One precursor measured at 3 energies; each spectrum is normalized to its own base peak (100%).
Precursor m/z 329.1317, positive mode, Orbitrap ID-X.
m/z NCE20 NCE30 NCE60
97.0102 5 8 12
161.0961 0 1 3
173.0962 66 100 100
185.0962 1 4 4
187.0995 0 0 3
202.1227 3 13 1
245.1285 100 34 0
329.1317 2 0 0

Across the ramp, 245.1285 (C14H17N2O2+) is the base peak at the low end and 173.0962 (C12H13O+) at the high end.
adduct	[M+H]+
fragments	245.1285 C14H17N2O2+; 202.1227 C13H16NO+; 173.0962 C12H13O+; 97.0102 C5H5S+
formula	C18H20N2O2S
smiles	Cc1cc2c(cc1C)C1CC(C)(O2)N(Cc2cccs2)C(=O)N1
